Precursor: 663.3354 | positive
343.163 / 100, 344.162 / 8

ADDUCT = [2M+Na]+
FORMULA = C17H24N2O4
PRECURSOR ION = C34H48N4NaO8+
INSTRUMENT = Bruker timsTOF Pro 2
COLLISION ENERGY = 60 eV
CCS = 253.2
